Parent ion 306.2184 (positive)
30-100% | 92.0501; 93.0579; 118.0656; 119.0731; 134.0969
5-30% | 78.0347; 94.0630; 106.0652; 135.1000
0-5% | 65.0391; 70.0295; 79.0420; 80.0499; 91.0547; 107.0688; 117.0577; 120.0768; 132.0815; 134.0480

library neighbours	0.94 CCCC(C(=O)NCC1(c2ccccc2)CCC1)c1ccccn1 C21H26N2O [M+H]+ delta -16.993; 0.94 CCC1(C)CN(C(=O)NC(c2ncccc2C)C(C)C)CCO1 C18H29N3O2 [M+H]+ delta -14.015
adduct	[M+H]+
formula	C17H27N3O2
fragments	134.0969 C9H12N+, 118.0656 C8H8N+, 93.0579 C6H7N+
groups	urea, pyridine, morpholine
smiles	CCCC1CN(C(=O)NC(c2ccccn2)C(C)C)CCO1
instrument	Bruker timsTOF Pro 2
collision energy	60 eV
ccs	178.3
